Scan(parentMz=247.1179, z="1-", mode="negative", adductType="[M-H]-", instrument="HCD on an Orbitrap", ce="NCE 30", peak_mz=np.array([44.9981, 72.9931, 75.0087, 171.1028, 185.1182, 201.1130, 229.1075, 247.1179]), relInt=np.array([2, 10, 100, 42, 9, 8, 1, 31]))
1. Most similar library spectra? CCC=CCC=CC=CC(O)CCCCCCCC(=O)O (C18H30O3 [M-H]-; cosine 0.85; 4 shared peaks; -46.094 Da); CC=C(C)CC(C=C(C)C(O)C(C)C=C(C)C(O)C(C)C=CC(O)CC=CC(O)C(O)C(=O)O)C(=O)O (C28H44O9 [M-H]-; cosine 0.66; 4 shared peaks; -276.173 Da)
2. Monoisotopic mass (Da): 248.1260
3. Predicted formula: C11H20O6
4. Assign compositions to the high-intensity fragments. 201.1130 C10H17O4-, 185.1182 C10H17O3-, 171.1028 C9H15O3-, 75.0087 C2H3O3-, 72.9931 C2HO3-
5. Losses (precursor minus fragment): CH2O2 (formic acid (or H2O + CO)) to 201.1130
6. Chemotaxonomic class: Organic acids and derivatives > Hydroxy acids and derivatives
7. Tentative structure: O=C(O)CCCCCCCC(O)C(O)C(=O)O
8. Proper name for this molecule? 2,3-Dihydroxyundecanedioic acid
